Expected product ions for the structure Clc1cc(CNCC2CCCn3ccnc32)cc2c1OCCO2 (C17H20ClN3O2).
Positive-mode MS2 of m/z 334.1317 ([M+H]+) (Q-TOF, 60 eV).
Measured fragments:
peaks <- data.frame(mz = c(74.016, 75.024, 91.055, 101.039, 102.047, 111.000, 119.050, 121.029, 123.092, 127.031, 137.016, 138.996, 155.026, 157.006, 165.011, 183.021),
  intensity = c(0.04, 0.13, 0.29, 0.05, 0.06, 0.22, 0.05, 0.04, 0.05, 0.06, 0.02, 0.15, 0.27, 1.00, 0.24, 0.66))
Collision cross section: 174.3
